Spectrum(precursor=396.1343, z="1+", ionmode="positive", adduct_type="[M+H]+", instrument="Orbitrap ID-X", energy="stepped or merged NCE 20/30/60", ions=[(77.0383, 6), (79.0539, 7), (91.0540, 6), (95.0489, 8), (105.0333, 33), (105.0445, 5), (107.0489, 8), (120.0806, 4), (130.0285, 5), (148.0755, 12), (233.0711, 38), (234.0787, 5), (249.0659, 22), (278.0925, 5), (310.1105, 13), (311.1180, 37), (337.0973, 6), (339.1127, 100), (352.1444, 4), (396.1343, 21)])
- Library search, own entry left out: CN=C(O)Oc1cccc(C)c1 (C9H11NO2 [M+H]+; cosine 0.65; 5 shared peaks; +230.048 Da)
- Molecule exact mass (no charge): 395.1270
- Which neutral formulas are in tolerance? C24H17N3O3 (+0.1 ppm), C17H27Cl2NO5 (+1.0 ppm), C13H22FN5O6S (-1.2 ppm), C11H16F3N9O4 (-1.8 ppm), C11H28Cl2N5O4P (+3.6 ppm); 75 CHNOPSFCl formulas within 5 ppm
- Composition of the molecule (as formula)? C24H17N3O3
- Fragmentation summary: 339.1127 C22H15N2O2+, 311.1180 C21H15N2O+, 310.1105 C21H14N2O+, 249.0659 C15H9N2O2+, 233.0711 C15H9N2O+, 148.0755 C9H10NO+, 107.0489 C7H7O+, 105.0333 C7H5O+
- Which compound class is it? Pyrimidodiazepines
- What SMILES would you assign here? CN1C(=O)c2ccccc2-n2c(nc3ccccc3c2=O)C12OC2c1ccccc1
